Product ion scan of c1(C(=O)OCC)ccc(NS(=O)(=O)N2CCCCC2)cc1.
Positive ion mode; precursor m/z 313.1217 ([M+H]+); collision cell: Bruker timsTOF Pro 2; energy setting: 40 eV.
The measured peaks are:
<pre>
70.0655 (0.02)
81.0336 (0.06)
84.0810 (0.48)
92.0498 (0.38)
94.0646 (0.02)
108.0449 (1.00)
119.0612 (0.02)
120.0448 (0.22)
136.0397 (0.07)
136.0763 (0.10)
137.0473 (0.13)
164.0705 (0.11)
165.0779 (0.05)
175.1244 (0.03)
</pre>
